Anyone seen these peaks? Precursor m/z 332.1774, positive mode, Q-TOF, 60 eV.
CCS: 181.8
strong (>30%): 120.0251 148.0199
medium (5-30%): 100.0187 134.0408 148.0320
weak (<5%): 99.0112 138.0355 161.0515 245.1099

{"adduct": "[M+H]+", "precursor_ion": "C18H23FN3O2+", "formula": "C18H22FN3O2", "smiles": "N#Cc1cc(C(=O)N2CCCCC2CN2CCOCC2)ccc1F"}
